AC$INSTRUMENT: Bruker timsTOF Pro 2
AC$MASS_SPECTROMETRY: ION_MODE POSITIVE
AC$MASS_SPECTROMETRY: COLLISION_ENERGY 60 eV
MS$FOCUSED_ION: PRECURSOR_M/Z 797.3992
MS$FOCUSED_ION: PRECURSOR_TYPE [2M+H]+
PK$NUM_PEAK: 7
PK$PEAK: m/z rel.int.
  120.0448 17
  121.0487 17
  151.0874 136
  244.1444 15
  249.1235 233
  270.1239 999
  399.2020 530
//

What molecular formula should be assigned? C21H26N4O4
For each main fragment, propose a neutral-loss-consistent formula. 399.2020 C21H27N4O4+; 270.1239 C15H16N3O2+; 249.1235 C13H17N2O3+
SMILES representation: C1(C(=O)O)CCN(C(=O)c2ccc(NC(=O)c3cc(C(C)(C)C)n[nH]3)cc2)CC1
